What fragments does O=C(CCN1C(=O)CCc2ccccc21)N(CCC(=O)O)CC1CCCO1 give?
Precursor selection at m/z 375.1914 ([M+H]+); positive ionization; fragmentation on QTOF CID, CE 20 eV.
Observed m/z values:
Peak m/z | Intensity | annotation
:-: | :-: | :-:
160.076 | 12 | C10H10NO+
174.113 | 2 | C8H16NO3+
202.087 | 100 | C12H12NO2+
210.113 | 5 | C11H16NO3+
228.123 | 13 | C11H18NO4+
375.192 | 15 | C20H27N2O5+
Ion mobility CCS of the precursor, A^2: 190.6
